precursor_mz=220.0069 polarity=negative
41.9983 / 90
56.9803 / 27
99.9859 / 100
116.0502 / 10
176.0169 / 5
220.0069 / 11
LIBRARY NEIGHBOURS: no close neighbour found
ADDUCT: [M-H]-
FORMULA: C10H7NO3S
FRAGMENTS: 176.0169 C9H6NOS-, 99.9859 C3H2NOS-
SMILES: O=C(O)c1cccc(Oc2nccs2)c1
INSTRUMENT: Orbitrap ID-X, MSn scans merged into one pseudo-MS2
COLLISION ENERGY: NCE 20/30/40/60 merged
